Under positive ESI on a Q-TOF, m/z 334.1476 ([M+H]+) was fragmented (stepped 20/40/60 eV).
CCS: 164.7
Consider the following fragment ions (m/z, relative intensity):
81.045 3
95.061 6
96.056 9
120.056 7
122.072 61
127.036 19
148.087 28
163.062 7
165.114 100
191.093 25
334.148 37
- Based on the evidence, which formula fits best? C16H17F2N5O
- Structure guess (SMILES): c1cc(F)c(F)cc1CNC(=O)N1CCN(c2cccnn2)CC1
